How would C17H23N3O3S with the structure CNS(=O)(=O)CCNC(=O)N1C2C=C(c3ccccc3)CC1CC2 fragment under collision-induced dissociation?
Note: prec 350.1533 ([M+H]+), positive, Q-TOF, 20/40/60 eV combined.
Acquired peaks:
strong (>30%): 91.0551 [C7H7+] 169.1020 [C13H13+]
medium (5-30%): 128.0625 [C10H8+] 129.0704 [C10H9+] 139.0541 [C11H7+] 141.0707 [C11H9+] 154.0783 [C12H10+] 186.1284 [C13H16N+] 212.1075 [C14H14NO+] 319.1116 [C16H19N2O3S+] 350.1537 [C17H24N3O3S+]
